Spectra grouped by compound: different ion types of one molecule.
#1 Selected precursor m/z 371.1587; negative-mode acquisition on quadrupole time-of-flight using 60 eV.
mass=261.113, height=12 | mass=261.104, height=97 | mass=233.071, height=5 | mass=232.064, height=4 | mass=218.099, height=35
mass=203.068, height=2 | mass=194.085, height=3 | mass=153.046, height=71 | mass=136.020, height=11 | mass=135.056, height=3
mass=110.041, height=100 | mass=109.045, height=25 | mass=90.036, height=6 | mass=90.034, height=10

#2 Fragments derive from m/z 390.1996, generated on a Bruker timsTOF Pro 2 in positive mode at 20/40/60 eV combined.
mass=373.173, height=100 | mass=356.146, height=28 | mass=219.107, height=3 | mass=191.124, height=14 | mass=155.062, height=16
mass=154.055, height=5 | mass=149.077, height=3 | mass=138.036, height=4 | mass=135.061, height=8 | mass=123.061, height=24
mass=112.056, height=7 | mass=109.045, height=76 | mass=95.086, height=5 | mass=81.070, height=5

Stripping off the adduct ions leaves 372.1660 from 371.1587 as [M-H]-; 372.1658 from 390.1996 as [M+NH4]+.
Formula	C21H22F2N2O2
Fragments	from the [M+NH4]+ precursor, 373.173 C21H23F2N2O2+, 356.146 C21H20F2NO2+, 191.124 C13H16F+, 123.061 C8H8F+, 109.045 C7H6F+
Smiles	NC(=O)c1cc(NC(=O)C2(Cc3cccc(F)c3)CCCCC2)ccc1F
